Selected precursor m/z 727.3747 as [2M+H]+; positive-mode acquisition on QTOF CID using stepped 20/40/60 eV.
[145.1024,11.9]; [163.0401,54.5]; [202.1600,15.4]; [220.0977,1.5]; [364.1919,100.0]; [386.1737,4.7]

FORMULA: C23H25NO3
FRAGMENTS: 364.1919 C23H26NO3+; 202.1600 C14H20N+; 163.0401 C9H7O3+
SMILES: Cc1ccccc1C1CC(N(C(=O)c2ccc(CC(=O)O)cc2)C2CC2)C1
